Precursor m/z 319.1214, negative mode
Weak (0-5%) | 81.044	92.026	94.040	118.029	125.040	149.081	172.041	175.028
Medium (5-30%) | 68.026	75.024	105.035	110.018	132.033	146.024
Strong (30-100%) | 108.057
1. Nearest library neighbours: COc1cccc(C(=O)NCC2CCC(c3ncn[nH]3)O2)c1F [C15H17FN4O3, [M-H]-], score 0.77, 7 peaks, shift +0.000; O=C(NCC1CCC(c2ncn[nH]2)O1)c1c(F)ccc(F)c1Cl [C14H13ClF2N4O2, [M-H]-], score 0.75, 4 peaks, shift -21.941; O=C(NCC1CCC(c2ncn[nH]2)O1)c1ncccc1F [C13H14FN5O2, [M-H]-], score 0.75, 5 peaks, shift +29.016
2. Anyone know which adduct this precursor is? [M-H]-
3. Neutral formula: C15H17FN4O3
4. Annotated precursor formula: C15H16FN4O3-
5. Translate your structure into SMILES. c1cc(C(=O)NCC2CCC(c3ncn[nH]3)O2)c(F)cc1OC
6. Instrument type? Bruker timsTOF Pro 2
7. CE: 60 eV
8. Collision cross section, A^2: 173.9
